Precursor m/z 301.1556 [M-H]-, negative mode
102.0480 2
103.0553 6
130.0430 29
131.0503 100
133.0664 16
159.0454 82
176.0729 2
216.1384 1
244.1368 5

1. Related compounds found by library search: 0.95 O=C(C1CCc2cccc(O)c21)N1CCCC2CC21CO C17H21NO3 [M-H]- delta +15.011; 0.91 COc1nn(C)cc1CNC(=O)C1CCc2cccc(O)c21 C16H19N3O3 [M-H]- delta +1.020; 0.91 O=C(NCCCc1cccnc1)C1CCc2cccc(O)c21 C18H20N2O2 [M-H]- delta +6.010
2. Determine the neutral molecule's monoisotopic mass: 302.1630
3. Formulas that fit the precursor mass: C15H24F2N2S (+0.2 ppm), C17H22N2O3 (-0.5 ppm), C9H24ClFN6O2 (-1.5 ppm), C15H19FN6 (-8.8 ppm), C17H22F4 (-9.6 ppm); 23 CHNOPSFCl formulas within 10 ppm
4. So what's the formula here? C17H22N2O3
5. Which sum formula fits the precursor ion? C17H21N2O3-
6. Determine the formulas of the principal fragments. 159.0454 C10H7O2-; 131.0503 C9H7O-; 130.0430 C9H6O-
7. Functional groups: amide; phenol; benzene ring; piperidine
8. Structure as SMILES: CNC(=O)C1CCN(C(=O)C2CCc3cccc(O)c32)CC1
9. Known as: 1-(7-hydroxy-2,3-dihydro-1H-indene-1-carbonyl)-N-methylpiperidine-4-carboxamide
10. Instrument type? Bruker timsTOF Pro 2
11. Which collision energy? 40 eV
12. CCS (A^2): 182.0
